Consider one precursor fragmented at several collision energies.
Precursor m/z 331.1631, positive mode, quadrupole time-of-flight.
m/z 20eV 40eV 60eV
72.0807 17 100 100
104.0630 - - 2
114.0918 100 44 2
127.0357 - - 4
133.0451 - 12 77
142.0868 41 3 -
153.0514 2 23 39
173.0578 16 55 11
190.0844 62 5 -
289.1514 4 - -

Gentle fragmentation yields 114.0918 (C6H12NO+) as the main ion, while stronger fragmentation makes 72.0807 (C4H10N+) the main ion.
Which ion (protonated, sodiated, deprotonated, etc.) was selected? [M+H]+. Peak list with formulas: 190.0844 C9H11F3N+; 173.0578 C9H8F3+; 153.0514 C9H7F2+; 142.0868 C7H12NO2+; 133.0451 C9H6F+; 114.0918 C6H12NO+; 72.0807 C4H10N+. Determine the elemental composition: C16H21F3N2O2. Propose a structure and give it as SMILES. CC(=O)NC(C(=O)NCCc1ccc(C(F)(F)F)cc1)C(C)C.
